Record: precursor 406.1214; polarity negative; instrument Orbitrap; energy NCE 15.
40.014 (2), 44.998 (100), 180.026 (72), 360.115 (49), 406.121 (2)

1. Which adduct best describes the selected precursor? [M+HCOO]-
2. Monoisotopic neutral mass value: 361.1238
3. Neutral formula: C18H17F2N3O3
4. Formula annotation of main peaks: 360.115 C18H16F2N3O3-
5. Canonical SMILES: Cc1noc(C)c1CCC(=O)NCc1cc(-c2ccc(F)cc2F)on1
